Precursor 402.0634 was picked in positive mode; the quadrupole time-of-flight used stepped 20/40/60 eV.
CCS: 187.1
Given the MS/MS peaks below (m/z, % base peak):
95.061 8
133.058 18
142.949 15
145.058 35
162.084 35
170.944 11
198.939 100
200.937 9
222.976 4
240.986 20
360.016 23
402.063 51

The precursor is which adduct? [M+H]+. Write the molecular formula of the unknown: C16H18BrF2N3O2. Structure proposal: CC(C)Oc1cc(Br)ccc1C(=O)NCCc1nccn1C(F)F.
